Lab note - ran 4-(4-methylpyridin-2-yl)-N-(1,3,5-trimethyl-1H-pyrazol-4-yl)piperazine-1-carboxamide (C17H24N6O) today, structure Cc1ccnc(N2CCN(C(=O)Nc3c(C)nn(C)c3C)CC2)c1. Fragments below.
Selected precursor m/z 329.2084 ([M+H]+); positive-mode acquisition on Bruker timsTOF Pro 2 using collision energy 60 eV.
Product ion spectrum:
**abundant, 30-100%** 92.0493 [C6H6N+], 135.0923 [C8H11N2+], 161.0455
**less abundant, 5-30%** 78.0335 [C5H4N+], 94.0660 [C6H8N+], 105.0456 [C6H5N2+], 108.0816, 109.0760 [C6H9N2+], 133.0397 [C7H5N2O+], 133.0763 [C8H9N2+], 152.0822 [C7H10N3O+], 161.1072 [C10H13N2+]
